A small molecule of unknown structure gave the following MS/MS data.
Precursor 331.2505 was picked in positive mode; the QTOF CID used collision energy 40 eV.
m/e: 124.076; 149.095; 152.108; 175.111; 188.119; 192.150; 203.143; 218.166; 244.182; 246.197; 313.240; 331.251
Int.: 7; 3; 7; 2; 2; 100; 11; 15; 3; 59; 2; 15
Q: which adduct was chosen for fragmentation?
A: [M+H]+
Q: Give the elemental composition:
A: C19H30N4O
Q: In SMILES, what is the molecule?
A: Cc1nc(N2CCC(N3CCCC3=O)CC2)nc(C)c1CC(C)C
